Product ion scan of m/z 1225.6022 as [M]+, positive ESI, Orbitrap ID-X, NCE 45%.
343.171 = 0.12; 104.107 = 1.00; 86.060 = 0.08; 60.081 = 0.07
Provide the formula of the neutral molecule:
C63H85N8O17+
Any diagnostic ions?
104.107 = choline, 60.081 = protonated trimethylamine
Best-matching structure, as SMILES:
CCCCCOc1ccc(-c2ccc(-c3ccc(C(=O)NC4CC(O)C(OCC[N+](C)(C)C)NC(=O)C5C(O)C(C)CN5C(=O)C(C(C)O)NC(=O)C(C(O)C(O)c5ccc(O)cc5)NC(=O)C5CC(O)CN5C(=O)C(C(C)O)NC4=O)cc3)cc2)cc1
Which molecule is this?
Rezafungin
